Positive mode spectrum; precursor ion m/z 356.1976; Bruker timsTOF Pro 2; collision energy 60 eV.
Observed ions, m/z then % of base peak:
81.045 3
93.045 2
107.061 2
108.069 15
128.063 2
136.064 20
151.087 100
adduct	[M+H]+
formula	C20H25N3O3
groups	carboxylic acid; amide; benzene ring; piperidine; pyrazole
smiles	CC(C)c1cc(C(=O)N2CCC(C(=O)O)(c3ccccc3)CC2)nn1C
